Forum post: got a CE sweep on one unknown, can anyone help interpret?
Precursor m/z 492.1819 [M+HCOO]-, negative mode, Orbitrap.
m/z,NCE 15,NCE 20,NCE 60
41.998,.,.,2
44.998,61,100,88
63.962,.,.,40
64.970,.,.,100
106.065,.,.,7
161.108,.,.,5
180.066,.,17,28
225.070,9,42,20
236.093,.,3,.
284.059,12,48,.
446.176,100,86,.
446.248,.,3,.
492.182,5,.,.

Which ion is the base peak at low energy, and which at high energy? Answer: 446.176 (C22H28N3O5S-) and 64.970 (HO2S-), respectively.
{"fragments": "446.176 C22H28N3O5S-, 284.059 C12H14NO5S-, 225.070 C10H13N2O2S-, 64.970 HO2S-, 63.962 O2S-", "formula": "C22H29N3O5S", "smiles": "COc1cc(OC)cc(C(=O)NCCCS(=O)(=O)N2CCN(c3ccccc3)CC2)c1"}
